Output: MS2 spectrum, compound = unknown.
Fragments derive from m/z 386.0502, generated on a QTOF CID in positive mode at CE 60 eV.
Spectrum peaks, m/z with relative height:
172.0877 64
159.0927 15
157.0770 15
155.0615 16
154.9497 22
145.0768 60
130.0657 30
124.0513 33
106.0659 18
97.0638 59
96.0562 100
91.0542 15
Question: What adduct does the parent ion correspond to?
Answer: [M+H]+
Question: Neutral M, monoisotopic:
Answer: 385.0426
Question: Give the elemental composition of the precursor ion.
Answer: C18H17BrN3O2+
Question: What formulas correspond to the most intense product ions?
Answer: 172.0877 C10H10N3+; 154.9497 C6H4Br+; 145.0768 C9H9N2+; 124.0513 C5H6N3O+; 96.0562 C4H6N3+
Question: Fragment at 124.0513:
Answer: C5H6N3O+
Question: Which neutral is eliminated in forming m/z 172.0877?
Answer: C8H7BrO2
Question: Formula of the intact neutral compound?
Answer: C18H16BrN3O2
Question: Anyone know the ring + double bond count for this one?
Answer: 12
Question: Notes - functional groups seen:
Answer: amide, benzene ring, pyrazole, aryl bromide
Question: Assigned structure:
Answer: Cc1cnn(-c2ccccc2)c1NC(=O)COc1ccc(Br)cc1
